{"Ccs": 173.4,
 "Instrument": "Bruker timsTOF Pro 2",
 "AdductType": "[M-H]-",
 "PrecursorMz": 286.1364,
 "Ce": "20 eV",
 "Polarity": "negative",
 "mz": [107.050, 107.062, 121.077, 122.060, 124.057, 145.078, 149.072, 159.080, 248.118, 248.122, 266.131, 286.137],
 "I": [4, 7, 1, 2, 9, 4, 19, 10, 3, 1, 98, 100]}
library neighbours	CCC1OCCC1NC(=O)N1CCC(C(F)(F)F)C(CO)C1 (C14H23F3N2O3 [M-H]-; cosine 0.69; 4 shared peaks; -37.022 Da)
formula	C16H18FN3O
precursor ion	C16H17FN3O-
smiles	Cc1ccc(F)c(NC(=O)C2CCc3cnc(C)n3C2)c1
